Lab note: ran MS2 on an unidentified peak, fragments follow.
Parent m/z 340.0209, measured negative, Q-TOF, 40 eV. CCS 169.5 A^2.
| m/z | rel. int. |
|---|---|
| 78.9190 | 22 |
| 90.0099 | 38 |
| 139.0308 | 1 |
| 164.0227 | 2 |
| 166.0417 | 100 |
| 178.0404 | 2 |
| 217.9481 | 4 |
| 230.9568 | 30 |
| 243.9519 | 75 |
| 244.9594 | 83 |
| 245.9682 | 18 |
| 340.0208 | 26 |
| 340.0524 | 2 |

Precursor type [M-H]-; M(neutral) = 340.0209 + 1.0073 = 341.0282 Da.
Elemental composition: C15H12BrN5, +1.7 ppm, RDBE 12.
Fragment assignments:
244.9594 C10H4BrN3-, loss of C5H7N2
243.9519 C10H3BrN3-, loss of C5H8N2
230.9568 C10H4BrN2-, loss of C5H7N3
166.0417 C10H4N3-, loss of C5H7BrN2
78.9190 Br-, loss of C15H11N5; bromide
Best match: 8-bromo-4-{[(1-methyl-1H-pyrazol-5-yl)methyl]amino}quinoline-3-carbonitrile (C15H12BrN5), SMILES Cn1nccc1CNc1c(C#N)cnc2c(Br)cccc12
